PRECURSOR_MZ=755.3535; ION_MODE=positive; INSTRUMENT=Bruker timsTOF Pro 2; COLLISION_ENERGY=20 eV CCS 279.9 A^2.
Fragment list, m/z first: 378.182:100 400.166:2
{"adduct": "[2M+H]+", "formula": "C22H23N3O3", "fragments": "378.182 C22H24N3O3+"}
